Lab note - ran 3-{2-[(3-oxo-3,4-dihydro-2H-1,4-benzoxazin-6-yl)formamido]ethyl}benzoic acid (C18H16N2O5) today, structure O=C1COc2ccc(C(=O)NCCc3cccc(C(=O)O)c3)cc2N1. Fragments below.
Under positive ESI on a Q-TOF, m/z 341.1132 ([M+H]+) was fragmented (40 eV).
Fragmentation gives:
- SHORT (below 5%): 194.0973 [C14H12N+]	195.0810	224.1078 [C15H14NO+]	252.1026 [C16H14NO2+]	277.0986 [C17H13N2O2+]	278.0822 [C17H12NO3+]	305.0924 [C18H13N2O3+]	341.1151 [C18H17N2O5+]
- MEDIUM (5-30%): 77.0391 [C6H5+]	105.0705 [C8H9+]	148.0399 [C8H6NO2+]	250.0871 [C16H12NO2+]	323.1053 [C18H15N2O4+]
- TALL (above 30% of base peak): 103.0549 [C8H7+]	131.0495 [C9H7O+]	176.0347 [C9H6NO3+]
Collision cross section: 177.1
